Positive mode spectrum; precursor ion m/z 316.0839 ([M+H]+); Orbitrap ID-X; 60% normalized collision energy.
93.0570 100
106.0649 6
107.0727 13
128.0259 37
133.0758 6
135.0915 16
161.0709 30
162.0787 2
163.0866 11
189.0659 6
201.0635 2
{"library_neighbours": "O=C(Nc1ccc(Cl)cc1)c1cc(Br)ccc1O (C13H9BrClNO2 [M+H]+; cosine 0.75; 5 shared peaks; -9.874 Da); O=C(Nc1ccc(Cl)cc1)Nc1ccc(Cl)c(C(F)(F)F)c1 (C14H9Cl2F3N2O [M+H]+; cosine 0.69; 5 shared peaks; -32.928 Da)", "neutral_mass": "315.0775", "formula": "C16H14ClN3O2", "groups": "lactam, urea, benzene ring, aryl chloride", "smiles": "CN1C(=O)Cc2cc(NC(=O)Nc3cccc(Cl)c3)ccc21"}
